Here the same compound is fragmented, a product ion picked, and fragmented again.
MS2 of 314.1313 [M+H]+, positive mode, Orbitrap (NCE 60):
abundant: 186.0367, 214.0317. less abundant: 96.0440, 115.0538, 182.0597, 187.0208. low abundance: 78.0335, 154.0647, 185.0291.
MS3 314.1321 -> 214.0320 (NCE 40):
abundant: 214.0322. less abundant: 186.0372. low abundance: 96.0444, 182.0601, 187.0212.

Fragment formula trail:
C17H20N3OS+ -(C5H12N2)-> C12H8NOS+
- Formula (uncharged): C17H19N3OS
- Annotated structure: CN1CCN(C(=O)c2cccnc2Sc2ccccc2)CC1
